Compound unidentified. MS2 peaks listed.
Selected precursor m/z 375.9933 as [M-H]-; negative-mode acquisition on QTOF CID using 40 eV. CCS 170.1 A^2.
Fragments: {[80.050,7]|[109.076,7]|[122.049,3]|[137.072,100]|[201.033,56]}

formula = C13H13Cl2N3O4S
smiles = CNC(=O)c1cc(S(=O)(=O)Nc2cc(Cl)c(Cl)cc2O)cn1C
